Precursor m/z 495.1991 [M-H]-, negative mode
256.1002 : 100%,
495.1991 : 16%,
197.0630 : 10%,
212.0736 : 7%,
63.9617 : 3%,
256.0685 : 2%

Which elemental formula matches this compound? C24H36N2O5S2
What's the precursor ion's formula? C24H35N2O5S2-
Which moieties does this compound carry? alcohol, sulfonamide, benzene ring
What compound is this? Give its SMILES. Cc1cc(C)c(C)c(S(=O)(=O)NCCN(CCO)S(=O)(=O)c2c(C)c(C)cc(C)c2C)c1C
Which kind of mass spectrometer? Orbitrap ID-X
Which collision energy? NCE 20
